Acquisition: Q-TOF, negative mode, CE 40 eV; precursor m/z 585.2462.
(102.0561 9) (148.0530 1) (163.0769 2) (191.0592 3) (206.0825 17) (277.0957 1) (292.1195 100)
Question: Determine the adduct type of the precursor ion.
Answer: [2M-H]-
Question: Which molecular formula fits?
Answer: C15H19NO5
Question: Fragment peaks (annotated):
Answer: 292.1195 C15H18NO5-, 206.0825 C11H12NO3-, 102.0561 C4H8NO2-
Question: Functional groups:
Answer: carboxylic acid; amide; methoxy; benzene ring
Question: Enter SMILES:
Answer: c1cc(OC)cc2c1OCC(C(=O)NCC(C)C(=O)O)C2
